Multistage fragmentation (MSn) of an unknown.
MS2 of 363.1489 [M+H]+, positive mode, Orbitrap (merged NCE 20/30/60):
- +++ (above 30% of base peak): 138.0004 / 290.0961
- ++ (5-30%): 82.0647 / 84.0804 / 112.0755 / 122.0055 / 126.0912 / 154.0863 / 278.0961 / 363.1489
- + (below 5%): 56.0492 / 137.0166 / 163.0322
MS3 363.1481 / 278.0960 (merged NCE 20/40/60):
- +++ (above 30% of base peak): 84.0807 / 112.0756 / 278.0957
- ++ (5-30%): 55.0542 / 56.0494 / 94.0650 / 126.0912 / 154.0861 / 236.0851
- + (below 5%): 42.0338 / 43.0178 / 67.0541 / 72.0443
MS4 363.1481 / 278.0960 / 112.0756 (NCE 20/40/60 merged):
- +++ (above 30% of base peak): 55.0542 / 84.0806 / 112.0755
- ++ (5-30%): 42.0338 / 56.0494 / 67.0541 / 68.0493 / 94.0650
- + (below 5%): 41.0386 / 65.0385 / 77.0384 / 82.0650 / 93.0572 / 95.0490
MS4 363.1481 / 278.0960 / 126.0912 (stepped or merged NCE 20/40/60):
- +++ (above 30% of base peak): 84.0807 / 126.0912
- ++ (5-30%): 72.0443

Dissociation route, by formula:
C17H23N4O3S+, minus C4H7NO gives C13H16N3O2S+, minus C7H6N2OS gives C6H10NO+
C17H23N4O3S+, minus C4H7NO gives C13H16N3O2S+, minus C6H4N2OS gives C7H12NO+
Question: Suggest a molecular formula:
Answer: C17H22N4O3S
Question: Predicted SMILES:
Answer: CCC(=O)NCc1ccc(-c2noc(C3CCN(C(C)=O)CC3)n2)s1
Question: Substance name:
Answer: N-({5-[5-(1-ACETYLPIPERIDIN-4-YL)-1,2,4-OXADIAZOL-3-YL]THIOPHEN-2-YL}METHYL)PROPANAMIDE
